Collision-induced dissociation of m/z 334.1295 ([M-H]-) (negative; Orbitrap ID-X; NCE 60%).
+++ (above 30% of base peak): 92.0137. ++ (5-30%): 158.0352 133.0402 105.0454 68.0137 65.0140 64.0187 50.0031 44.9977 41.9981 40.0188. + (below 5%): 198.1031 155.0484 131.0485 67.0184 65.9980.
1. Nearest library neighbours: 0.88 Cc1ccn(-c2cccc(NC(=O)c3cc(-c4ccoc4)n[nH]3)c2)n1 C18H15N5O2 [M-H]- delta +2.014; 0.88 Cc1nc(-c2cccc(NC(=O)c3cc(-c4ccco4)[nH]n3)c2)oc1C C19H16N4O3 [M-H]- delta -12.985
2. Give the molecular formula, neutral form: C18H17N5O2
3. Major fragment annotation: 158.0352 C8H4N3O-; 133.0402 C7H5N2O-; 131.0485 C7H5N3-; 105.0454 C6H5N2-; 67.0184 C4H3O-; 65.0140 C3HN2-; 50.0031 C3N-; 41.9981 CNO-
4. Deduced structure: CC(C)n1ncc2ccc(NC(=O)c3cc(-c4ccco4)[nH]n3)cc21
